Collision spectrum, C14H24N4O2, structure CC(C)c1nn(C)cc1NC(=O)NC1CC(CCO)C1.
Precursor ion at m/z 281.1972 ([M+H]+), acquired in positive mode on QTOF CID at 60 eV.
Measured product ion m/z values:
69.0453 : 4% <C3H5N2+>
77.0387 : 4% <C6H5+>
79.0552 : 6% <C6H7+>
80.0497 : 3% <C5H6N+>
81.0452 : 18% <C4H5N2+>
82.0527 : 9% <C4H6N2+>
82.0657 : 5% <C5H8N+>
94.0657 : 5% <C6H8N+>
96.0561 : 12% <C4H6N3+>
97.0401 : 9% <C4H5N2O+>
107.0246 : 6% <C5H3N2O+>
108.0686 : 3% <C6H8N2+>
109.0278 : 5% <C6H5O2+>
109.0769 : 6% <C6H9N2+>
123.0925 : 4% <C7H11N2+>
124.0513 : 100% <C5H6N3O+>
124.0876 : 3% <C6H10N3+>
136.0515 : 10% <C6H6N3O+>
150.0671 : 14% <C7H8N3O+>
166.0988 : 4% <C8H12N3O+>
Ion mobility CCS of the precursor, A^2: 178.0
